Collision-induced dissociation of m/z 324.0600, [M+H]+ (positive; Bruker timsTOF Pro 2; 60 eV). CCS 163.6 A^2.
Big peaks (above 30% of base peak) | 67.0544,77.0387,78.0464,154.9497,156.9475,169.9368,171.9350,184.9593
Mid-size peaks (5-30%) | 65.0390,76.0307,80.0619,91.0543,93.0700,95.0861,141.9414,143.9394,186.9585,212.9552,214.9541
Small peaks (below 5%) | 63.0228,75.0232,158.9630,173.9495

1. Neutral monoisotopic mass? 323.0521
2. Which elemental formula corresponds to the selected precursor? C15H19BrNO2+
3. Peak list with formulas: 169.9368 C6H3BrO+; 154.9497 C6H4Br+; 78.0464 C6H6+; 77.0387 C6H5+; 67.0544 C5H7+
4. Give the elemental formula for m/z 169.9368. C6H3BrO+
5. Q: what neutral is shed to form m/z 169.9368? C9H16NO
6. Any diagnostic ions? 77.0387 = phenyl
7. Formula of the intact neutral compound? C15H18BrNO2
8. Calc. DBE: 7
9. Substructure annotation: amide; methoxy; benzene ring; aryl bromide
10. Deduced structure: COc1ccc(Br)c(C(=O)NC(C2CC2)C2CC2)c1
